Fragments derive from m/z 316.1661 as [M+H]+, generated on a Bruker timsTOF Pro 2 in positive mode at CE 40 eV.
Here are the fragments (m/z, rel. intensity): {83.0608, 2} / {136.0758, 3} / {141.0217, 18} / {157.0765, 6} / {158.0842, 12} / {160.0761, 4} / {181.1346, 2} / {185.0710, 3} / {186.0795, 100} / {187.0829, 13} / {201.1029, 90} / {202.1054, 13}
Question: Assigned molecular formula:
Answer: C17H21N3O3
Question: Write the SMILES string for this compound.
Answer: COc1cccc(C(NC(=O)C2CCCO2)c2nccn2C)c1
